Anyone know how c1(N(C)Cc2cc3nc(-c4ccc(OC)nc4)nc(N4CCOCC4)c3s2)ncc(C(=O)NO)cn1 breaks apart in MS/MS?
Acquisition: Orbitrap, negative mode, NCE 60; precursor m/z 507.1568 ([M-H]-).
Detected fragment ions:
57.993[999]
149.046[140]
108.056[139]
283.065[137]
108.020[132]
151.026[101]
166.049[91]
136.051[88]
